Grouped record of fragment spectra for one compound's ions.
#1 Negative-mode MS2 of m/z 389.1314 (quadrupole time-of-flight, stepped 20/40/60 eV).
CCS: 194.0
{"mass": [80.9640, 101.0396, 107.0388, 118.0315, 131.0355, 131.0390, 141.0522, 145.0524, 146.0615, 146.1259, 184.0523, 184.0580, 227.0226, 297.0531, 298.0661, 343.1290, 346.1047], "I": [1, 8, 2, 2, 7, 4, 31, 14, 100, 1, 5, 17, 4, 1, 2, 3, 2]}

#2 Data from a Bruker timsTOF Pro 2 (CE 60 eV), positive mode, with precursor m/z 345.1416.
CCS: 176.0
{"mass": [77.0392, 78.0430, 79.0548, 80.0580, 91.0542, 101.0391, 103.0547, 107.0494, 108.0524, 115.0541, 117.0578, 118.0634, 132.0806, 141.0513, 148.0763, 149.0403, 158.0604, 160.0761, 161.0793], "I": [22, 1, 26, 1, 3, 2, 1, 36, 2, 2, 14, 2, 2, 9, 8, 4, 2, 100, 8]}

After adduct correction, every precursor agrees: 344.1332 from 389.1314 as [M+HCOO]-; 344.1343 from 345.1416 as [M+H]+.
1. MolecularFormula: C19H18F2N2O2
2. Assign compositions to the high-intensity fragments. from the [M+HCOO]- precursor, 184.0580 C9H8F2NO-; 146.0615 C9H8NO-; 141.0522 C8H7F2-; 101.0396 C8H5-
3. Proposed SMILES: c1(C)cccc2oc(CCNC(=O)Cc3cccc(C(F)F)c3)nc12
